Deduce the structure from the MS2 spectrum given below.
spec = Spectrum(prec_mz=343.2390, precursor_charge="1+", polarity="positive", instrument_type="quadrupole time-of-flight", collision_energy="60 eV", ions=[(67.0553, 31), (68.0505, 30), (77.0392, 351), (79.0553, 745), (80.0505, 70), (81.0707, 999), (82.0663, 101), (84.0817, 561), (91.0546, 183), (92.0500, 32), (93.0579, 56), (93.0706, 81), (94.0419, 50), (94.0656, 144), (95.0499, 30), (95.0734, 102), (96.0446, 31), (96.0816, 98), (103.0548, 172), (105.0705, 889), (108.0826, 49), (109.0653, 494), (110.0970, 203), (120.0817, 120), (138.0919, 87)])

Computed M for [M+H]+: 343.2390 - 1.0073 = 342.2317
We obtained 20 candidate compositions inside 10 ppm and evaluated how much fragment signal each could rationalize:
C18H31FN2O3 -0.4 ppm, 97%
C14H30N8S +0.9 ppm, 87%
C21H30N2O2 +2.9 ppm, 99%
C18H34N2O2S -6.9 ppm, 96%
C14H27FN8O +7.4 ppm, 100%
Rather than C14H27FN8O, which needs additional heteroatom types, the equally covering C21H30N2O2 is selected (+2.9 ppm, RDBE 8).
The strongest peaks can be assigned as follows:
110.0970 C7H12N+, loss of C14H19NO2
109.0653 C7H9O+, loss of C14H22N2O
105.0705 C8H9+, loss of C13H22N2O2
84.0817 C5H10N+, loss of C16H21NO2; tetrahydropyridinium (piperidine type)
81.0707 C6H9+, loss of C15H22N2O2
79.0553 C6H7+, loss of C15H24N2O2
77.0392 C6H5+, loss of C15H26N2O2; phenyl
Proposed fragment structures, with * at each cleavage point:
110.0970 *C1CC12CCNCC2
105.0705 *CCc1ccccc1
79.0553 *c1ccccc1
77.0392 *c1ccccc1
Hence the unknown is O=C(C1CC12CCNCC2)N1CCC(OCCc2ccccc2)CC1, corresponding to C21H30N2O2.
